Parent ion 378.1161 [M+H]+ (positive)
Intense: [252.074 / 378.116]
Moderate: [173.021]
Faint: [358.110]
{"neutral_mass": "377.1100", "formula": "C17H14F3N5O2", "smiles": "Cc1cc(NC(=O)c2cccc(C(F)(F)F)c2)n(-c2nc(=O)cc(C)[nH]2)n1", "instrument": "Orbitrap ID-X", "collision_energy": "NCE 20%"}
